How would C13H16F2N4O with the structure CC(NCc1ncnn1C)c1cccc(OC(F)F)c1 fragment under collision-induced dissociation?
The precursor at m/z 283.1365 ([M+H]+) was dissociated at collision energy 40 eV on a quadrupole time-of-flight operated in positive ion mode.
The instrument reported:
77.0394 13
84.0563 48
96.0563 34
103.0548 57
113.0830 11
121.0654 100
131.0496 14
171.0623 39
Ion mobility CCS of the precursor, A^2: 154.9
